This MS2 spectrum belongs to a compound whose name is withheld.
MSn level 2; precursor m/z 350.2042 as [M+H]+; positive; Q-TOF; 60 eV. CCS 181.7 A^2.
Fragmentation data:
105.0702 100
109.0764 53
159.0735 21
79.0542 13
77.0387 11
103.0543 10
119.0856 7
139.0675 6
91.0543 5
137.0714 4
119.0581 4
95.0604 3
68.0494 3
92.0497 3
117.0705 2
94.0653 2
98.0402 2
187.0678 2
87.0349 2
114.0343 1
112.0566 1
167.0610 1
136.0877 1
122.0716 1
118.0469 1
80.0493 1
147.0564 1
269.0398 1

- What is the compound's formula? C19H25F2N3O
- Predicted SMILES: Cc1cccc(C(C)(C)CNC(=O)Cc2c(C)nn(C(F)F)c2C)c1
